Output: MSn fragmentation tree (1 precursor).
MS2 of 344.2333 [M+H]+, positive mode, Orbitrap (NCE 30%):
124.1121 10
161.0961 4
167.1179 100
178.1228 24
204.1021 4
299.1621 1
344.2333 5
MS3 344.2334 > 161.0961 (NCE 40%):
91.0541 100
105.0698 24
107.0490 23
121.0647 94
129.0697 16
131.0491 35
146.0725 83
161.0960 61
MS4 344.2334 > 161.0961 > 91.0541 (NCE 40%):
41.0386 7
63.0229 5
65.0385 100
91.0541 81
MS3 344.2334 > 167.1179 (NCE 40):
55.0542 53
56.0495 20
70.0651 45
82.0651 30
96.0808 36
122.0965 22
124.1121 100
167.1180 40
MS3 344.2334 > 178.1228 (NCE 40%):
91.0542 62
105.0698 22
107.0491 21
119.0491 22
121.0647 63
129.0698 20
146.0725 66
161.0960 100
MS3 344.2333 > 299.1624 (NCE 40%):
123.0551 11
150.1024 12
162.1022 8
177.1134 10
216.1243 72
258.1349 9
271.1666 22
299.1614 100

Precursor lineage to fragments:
C20H30N3O2+ -(C9H17N3O)-> C11H13O+ -(C4H6O)-> C7H7+
C20H30N3O2+ -(C11H15NO)-> C9H15N2O+
C20H30N3O2+ -(C9H14N2O)-> C11H16NO+
C20H30N3O2+ -(C3H9)-> C17H21N3O2+
Formula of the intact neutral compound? C20H29N3O2
Predicted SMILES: COc1ccc(C2CCN(C(=O)NC3CCN(C4CC4)CC3)C2)cc1
Identity: N-(1-cyclopropylpiperidin-4-yl)-3-(4-methoxyphenyl)pyrrolidine-1-carboxamide
